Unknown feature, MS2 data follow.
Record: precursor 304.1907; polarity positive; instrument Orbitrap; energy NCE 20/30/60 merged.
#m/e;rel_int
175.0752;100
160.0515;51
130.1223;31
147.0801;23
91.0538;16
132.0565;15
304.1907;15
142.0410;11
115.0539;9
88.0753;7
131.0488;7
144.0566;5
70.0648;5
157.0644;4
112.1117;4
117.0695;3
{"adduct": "[M+H]+", "formula": "C18H25NO3", "smiles": "COc1ccc(C2CC2C(=O)N2CCC(C)OC(C)C2)cc1", "name": "(2RS,7SR)-4-[(1RS&,2RS&)-2-(4-methoxyphenyl)cyclopropanecarbonyl]-2,7-dimethyl-1,4-oxazepane"}
